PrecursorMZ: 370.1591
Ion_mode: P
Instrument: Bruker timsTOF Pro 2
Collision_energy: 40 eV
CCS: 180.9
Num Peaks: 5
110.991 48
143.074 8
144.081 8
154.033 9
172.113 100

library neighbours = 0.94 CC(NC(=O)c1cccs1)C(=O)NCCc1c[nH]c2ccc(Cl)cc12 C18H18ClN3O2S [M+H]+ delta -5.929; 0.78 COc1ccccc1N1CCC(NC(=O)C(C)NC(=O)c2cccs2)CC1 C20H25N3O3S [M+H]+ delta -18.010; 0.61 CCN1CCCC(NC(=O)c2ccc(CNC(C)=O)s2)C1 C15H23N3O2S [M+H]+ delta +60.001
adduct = [M+H]+
candidate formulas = C18H17F2N7 (+1.3 ppm), C20H23N3O2S (+2.0 ppm), C21H24NO3P (+6.6 ppm), C17H19N7O3 (-8.4 ppm), C10H18F3N9O3 (+9.1 ppm); 77 CHNOPSFCl formulas within 10 ppm
formula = C20H23N3O2S
precursor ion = C20H24N3O2S+
fragments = 172.113 C12H14N+; 154.033 C7H8NOS+; 110.991 C5H3OS+
smiles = CCc1cccc2c(CCNC(=O)C(C)NC(=O)c3cccs3)c[nH]c12
